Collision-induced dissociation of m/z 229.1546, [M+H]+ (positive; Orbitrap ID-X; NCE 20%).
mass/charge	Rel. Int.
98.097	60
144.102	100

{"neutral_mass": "228.1474", "formula": "C11H20N2O3", "groups": "carboxylic acid, urea", "smiles": "CC(C)NC(=O)NC1(C(=O)O)CCCCC1"}
